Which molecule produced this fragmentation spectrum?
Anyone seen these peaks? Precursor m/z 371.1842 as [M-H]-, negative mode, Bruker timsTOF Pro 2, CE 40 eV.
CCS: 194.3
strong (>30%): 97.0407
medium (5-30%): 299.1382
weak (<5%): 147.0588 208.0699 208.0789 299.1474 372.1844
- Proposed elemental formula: C18H24N6O3
- Canonical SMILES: CCc1nnc(CNC(=O)C2CC(=O)N(C3CC3)C2c2cnn(C)c2C)o1
